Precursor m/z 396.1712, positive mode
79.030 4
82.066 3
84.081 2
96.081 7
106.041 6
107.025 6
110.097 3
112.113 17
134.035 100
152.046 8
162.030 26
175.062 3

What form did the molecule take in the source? [M+H]+. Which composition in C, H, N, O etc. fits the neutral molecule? C17H25N5O4S. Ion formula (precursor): C17H26N5O4S+. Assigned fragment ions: 162.030 C7H4N3O2+; 134.035 C6H4N3O+; 112.113 C7H14N+; 106.041 C5H4N3+; 96.081 C6H10N+. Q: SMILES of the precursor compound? C(C)(C1CCN(S(=O)(=O)CC)CC1)N(C)C(=O)c1ccc2[nH]c(=O)[nH]c2n1. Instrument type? Bruker timsTOF Pro 2. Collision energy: 60 eV. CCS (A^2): 187.2.
